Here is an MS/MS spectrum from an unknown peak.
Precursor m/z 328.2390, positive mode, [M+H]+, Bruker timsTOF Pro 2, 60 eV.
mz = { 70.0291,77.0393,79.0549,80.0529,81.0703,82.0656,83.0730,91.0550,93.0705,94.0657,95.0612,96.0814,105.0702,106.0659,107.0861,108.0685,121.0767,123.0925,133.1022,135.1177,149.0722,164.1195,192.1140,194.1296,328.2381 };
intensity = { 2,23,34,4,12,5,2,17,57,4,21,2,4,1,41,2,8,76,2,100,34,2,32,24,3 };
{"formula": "C20H29N3O", "smiles": "CCN(C(=O)c1c2c(nn1C)CCC2)C12CC3CC(CC(C3)C1)C2", "name": "N-(adamantan-1-yl)-N-ethyl-2-methyl-2H,4H,5H,6H-cyclopenta[c]pyrazole-3-carboxamide"}
